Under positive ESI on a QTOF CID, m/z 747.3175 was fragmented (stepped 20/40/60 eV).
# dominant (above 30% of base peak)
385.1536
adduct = [2M+Na]+
formula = C22H22N2O3
